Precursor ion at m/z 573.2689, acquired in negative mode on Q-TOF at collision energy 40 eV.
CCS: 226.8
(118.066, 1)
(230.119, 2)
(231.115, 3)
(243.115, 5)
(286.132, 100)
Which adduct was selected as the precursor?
[2M-H]-
Which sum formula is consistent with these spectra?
C14H17N5O2
Predicted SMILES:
n1nc(Cc2cccc(NC(=O)C3CCCCO3)c2)n[nH]1
